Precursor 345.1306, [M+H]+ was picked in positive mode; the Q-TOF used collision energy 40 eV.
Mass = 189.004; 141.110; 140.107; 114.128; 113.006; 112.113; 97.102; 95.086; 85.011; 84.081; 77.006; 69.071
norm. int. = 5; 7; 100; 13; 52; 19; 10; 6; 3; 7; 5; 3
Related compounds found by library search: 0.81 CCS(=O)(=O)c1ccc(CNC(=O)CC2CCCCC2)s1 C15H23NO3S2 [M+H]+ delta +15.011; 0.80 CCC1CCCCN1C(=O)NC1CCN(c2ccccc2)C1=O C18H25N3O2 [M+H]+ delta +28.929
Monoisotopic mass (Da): 344.1228
Chemical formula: C15H24N2O3S2
From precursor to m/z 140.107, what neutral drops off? C7H11NO2S2
Inferred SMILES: CCS(=O)(=O)c1ccc(CNC(=O)N2CCCCCC2C)s1
